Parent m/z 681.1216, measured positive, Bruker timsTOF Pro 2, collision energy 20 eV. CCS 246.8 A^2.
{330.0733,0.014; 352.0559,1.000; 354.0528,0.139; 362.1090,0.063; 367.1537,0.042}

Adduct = [2M+Na]+
Formula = C16H15N3OS2
Fragments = 352.0559 C16H15N3NaOS2+
Rdbe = 11
